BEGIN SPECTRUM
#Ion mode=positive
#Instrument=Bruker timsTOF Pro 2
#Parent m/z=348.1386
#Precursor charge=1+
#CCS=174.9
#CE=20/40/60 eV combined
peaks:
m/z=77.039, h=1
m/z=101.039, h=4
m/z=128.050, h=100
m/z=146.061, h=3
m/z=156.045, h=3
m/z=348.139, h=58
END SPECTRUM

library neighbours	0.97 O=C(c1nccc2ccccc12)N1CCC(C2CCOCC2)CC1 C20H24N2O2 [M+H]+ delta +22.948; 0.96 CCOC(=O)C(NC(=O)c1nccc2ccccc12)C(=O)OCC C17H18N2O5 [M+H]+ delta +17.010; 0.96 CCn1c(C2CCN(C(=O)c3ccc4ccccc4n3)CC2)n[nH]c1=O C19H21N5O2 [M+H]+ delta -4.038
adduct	[M+H]+
candidate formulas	C17H21N3O3S (+2.8 ppm), C9H25N5O5S2 (+4.6 ppm), C14H23ClFN5S (-9.6 ppm); 72 CHNOPSFCl formulas within 10 ppm
formula	C17H21N3O3S
smiles	CS(=O)(=O)NCC1CCCN(C(=O)c2nccc3ccccc23)C1
